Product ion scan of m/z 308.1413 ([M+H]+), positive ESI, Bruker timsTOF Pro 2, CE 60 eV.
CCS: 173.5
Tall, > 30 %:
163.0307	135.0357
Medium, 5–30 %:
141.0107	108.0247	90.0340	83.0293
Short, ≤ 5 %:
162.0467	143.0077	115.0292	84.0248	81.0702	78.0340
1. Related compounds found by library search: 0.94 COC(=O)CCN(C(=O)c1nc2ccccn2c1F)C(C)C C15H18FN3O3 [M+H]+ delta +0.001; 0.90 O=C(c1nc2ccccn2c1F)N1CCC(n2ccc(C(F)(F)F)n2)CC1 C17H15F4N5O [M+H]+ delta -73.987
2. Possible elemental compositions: C17H22ClNO2 (+0.4 ppm), C7H20ClF2N7O2 (+1.7 ppm), C15H18FN3O3 (+2.6 ppm), C14H23ClFNO3 (-3.3 ppm); 32 CHNOPSFCl formulas within 10 ppm
3. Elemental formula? C15H18FN3O3
4. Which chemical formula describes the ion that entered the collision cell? C15H19FN3O3+
5. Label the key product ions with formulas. 163.0307 C8H4FN2O+, 135.0357 C7H4FN2+
6. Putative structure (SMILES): COC(=O)C(NC(=O)c1nc2ccccn2c1F)C(C)(C)C
